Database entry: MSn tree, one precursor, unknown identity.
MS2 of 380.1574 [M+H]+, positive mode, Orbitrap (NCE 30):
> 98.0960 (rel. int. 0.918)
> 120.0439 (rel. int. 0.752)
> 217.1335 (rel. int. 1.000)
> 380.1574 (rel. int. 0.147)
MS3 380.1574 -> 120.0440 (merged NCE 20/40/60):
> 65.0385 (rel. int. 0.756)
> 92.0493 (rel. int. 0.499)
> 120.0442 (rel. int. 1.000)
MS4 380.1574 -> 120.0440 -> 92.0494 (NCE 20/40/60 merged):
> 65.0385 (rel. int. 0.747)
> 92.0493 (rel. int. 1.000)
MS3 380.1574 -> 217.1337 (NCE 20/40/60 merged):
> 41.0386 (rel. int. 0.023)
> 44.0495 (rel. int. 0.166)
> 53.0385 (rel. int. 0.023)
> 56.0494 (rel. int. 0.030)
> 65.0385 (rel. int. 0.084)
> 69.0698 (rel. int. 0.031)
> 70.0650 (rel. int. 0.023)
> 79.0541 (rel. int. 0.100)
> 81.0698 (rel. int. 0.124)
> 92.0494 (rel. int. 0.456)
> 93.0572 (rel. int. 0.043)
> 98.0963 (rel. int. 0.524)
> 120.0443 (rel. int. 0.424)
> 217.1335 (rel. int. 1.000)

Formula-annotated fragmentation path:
C19H21F3N3O2+ -(C12H15F3N2O)-> C7H6NO+ -(CO)-> C6H6N+
C19H21F3N3O2+ -(C6H4F3NO)-> C13H17N2O+
Formula	C19H20F3N3O2
Smiles	O=C(Cc1cccnc1)N1CCCC(COc2ncccc2C(F)(F)F)C1
